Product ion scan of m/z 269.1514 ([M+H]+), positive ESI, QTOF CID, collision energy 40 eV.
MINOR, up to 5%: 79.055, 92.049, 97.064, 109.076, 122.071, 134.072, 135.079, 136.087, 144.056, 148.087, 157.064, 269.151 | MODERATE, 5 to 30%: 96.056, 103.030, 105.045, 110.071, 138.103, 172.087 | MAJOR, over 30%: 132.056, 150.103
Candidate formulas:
C14H16N6 (+1.8 ppm), C13H26ClFS (+5.0 ppm), C18H20O2 (-8.2 ppm); 18 CHNOPSFCl formulas within 10 ppm
Chemical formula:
C14H16N6
Identify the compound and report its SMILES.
C1(CNc2ccc(C#N)cn2)CCc2nnc(C)n2C1
Annotated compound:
6-[({3-methyl-5H,6H,7H,8H-[1,2,4]triazolo[4,3-a]pyridin-6-yl}methyl)amino]pyridine-3-carbonitrile
